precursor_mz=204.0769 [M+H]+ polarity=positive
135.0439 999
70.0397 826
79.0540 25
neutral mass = 203.0695
candidate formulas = C10H9N3O2 (+0.7 ppm), C7H13ClF3N (+3.8 ppm), C5H12F3N3S (-3.8 ppm), C5H10ClN7 (+4.9 ppm); 5 CHNOPSFCl formulas within 5 ppm
formula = C10H9N3O2
smiles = O=C(O)c1ccccc1Cn1cncn1
instrument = Orbitrap ID-X
collision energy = NCE 30%
